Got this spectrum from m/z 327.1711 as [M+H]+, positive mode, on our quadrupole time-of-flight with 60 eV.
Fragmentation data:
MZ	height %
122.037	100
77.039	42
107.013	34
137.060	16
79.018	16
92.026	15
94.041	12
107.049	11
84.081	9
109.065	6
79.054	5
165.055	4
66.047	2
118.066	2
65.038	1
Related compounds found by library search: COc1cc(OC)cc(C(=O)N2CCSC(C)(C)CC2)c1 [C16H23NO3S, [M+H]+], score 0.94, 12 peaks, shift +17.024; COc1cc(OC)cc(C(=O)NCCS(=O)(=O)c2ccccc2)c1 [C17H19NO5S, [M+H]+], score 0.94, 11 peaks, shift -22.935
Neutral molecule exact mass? 326.1630
Possible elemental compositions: C13H28Cl2N4O (-0.6 ppm), C10H24FN6O3P (+2.1 ppm), C19H22N2O3 (+2.4 ppm), C13H24F2N2O5 (-4.6 ppm), C11H27ClN6OS (-5.3 ppm); 40 CHNOPSFCl formulas within 10 ppm
Molecular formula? C19H22N2O3
Assigned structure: COc1cc(OC)cc(C(=O)N2CCC(Nc3ccccc3)C2)c1
